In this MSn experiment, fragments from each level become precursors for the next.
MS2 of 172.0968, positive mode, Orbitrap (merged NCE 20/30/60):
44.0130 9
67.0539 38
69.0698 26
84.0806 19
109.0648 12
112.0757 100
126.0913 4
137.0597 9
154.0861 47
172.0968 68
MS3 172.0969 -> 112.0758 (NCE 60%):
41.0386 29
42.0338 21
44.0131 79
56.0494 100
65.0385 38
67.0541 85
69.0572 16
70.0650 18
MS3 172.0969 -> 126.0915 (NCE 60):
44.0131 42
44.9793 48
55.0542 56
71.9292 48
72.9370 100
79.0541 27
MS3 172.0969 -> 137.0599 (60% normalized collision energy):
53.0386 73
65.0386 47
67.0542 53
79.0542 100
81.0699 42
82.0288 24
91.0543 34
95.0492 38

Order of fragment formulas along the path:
C8H14NO3+ -(C2H4O2)-> C6H10NO+
C8H14NO3+ -(CH2O2)-> C7H12NO+
C8H14NO3+ -(H5NO)-> C8H9O2+
- Precursor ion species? [M+H]+
- Chemical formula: C8H13NO3
- Assigned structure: O=C(O)CC1CCCCC(=O)N1
- Annotated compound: 2-(7-oxoazepan-2-yl)acetic acid
